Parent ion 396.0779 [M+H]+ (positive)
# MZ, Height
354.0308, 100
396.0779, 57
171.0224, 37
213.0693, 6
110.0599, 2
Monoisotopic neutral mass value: 395.0707. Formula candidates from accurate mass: C17H18ClN3O4S (-0.1 ppm), C13H22ClF3NO3PS (+1.9 ppm), C12H13ClF3N7O3 (-3.6 ppm); 94 CHNOPSFCl formulas within 5 ppm. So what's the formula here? C17H18ClN3O4S. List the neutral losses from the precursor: C3H6 (propene) to 354.0308. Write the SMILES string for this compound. c1cccc(CN(C(C)C)S(=O)(=O)c2cc3c(cc2Cl)NC(=O)CO3)n1. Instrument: Orbitrap ID-X. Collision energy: 20% (normalized).
